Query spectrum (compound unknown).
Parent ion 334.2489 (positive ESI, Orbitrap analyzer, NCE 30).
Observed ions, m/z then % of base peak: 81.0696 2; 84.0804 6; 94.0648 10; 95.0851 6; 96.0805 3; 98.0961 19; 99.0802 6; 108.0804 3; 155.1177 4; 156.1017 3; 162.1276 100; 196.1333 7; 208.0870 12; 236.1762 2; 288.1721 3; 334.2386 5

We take [M+H]+, so the intact neutral weighs 334.2489 - 1.0073 = 333.2416 Da.
There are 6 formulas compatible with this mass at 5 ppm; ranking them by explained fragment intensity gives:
C19H31N3O2 0.0 ppm, 92%
C12H28FN9O +4.6 ppm, 33%
C12H31N9S -2.1 ppm, 31%
C16H32FN3O3 -3.4 ppm, 28%
Since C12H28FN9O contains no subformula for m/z 196.1333, and C19H31N3O2 yields C11H18NO2+, the latter is preferred.
Formula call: C19H31N3O2 | 0.0 ppm | RDBE 6
My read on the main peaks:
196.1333 C11H18NO2+, loss of C8H14N2
162.1276 C11H16N+, loss of C8H16N2O2
155.1177 C8H15N2O+, loss of C11H17NO
99.0802 C6H11O+, loss of C13H21N3O
98.0961 C6H12N+, loss of C13H20N2O2
94.0648 C6H8N+, loss of C13H24N2O2
84.0804 C5H10N+, loss of C14H22N2O2
Compound: Cn1cccc1C1CCCCCN1C(=O)CNC(=O)CC(C)(C)C; Formula: C19H31N3O2
